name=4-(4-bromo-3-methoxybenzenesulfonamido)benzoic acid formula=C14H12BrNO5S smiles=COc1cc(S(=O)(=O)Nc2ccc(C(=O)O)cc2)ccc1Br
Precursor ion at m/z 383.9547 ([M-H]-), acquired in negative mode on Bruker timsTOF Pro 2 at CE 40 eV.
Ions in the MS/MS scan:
324.941, 100 = C12H8BrNO3S- / 260.979, 40 / 78.919, 25 = Br- / 383.955, 11 = C14H11BrNO5S- / 220.962, 8 / 245.016, 6 = C12H7NO3S- / 181.055, 4 / 169.936, 3 = C6H3BrO-
